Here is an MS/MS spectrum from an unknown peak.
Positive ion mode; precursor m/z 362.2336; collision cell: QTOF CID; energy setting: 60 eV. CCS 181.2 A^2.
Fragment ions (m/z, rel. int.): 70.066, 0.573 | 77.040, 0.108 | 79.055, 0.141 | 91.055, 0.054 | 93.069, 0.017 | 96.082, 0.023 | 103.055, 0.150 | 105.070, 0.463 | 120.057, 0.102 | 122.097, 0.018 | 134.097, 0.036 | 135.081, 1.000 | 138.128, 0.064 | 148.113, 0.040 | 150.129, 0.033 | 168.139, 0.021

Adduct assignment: [M+H]+
Elemental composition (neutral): C21H31NO4
Putative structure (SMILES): C1COCC(C2CCCN2C(=O)CC(C)c2ccc(OC)cc2)C1(C)O
